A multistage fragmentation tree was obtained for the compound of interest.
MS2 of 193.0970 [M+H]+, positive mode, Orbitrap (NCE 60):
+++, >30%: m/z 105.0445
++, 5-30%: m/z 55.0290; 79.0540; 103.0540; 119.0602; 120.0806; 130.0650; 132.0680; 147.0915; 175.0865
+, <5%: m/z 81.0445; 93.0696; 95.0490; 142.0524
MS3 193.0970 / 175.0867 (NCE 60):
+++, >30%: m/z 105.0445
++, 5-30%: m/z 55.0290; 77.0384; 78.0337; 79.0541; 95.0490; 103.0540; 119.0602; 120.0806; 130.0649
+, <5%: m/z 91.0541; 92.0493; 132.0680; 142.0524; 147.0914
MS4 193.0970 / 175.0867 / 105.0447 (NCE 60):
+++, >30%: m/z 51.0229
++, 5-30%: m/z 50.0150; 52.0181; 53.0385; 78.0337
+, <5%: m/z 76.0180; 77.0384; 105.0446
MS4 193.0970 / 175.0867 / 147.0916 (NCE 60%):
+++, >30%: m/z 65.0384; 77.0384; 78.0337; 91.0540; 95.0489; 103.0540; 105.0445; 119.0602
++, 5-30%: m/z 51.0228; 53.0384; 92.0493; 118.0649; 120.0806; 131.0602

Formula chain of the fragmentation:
C10H13N2O2+, minus H2O gives C10H11N2O+, minus C4H6O gives C6H5N2+
C10H13N2O2+, minus H2O gives C10H11N2O+, minus CO gives C9H11N2+
What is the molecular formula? C10H12N2O2. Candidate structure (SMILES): Nc1nc2c(cc1C(=O)O)CCCC2.
